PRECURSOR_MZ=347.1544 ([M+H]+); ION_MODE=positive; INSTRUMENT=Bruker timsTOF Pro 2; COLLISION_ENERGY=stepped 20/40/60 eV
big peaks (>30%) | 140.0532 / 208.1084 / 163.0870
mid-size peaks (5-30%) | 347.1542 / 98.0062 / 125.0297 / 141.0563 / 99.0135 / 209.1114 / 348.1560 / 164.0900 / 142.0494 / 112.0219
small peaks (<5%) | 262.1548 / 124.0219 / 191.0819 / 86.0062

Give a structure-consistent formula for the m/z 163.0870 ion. C9H11N2O+. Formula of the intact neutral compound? C17H22N4O2S. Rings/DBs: 9. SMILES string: CCC(C)(NC(=O)c1cc(N2CCOCC2)ccn1)c1nccs1.
